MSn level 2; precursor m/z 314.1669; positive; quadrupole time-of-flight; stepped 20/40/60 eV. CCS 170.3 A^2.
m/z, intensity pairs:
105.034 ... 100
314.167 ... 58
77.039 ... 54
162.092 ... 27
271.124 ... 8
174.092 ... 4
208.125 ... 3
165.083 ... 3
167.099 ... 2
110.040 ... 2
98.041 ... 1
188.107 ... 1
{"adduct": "[M+H]+", "candidate_formulas": "C10H22ClF2N7 (+0.9 ppm), C15H21F2N3O2 (-1.8 ppm), C18H20FN3O (+1.9 ppm); 27 CHNOPSFCl formulas within 10 ppm", "formula": "C18H20FN3O", "fragments": "162.092 C10H12NO+, 105.034 C7H5O+, 77.039 C6H5+", "diagnostic_ions": "105.034 = benzoyl, 77.039 = phenyl", "smiles": "O=C(c1ccccc1)N1CCCN(Cc2ccncc2F)CC1"}
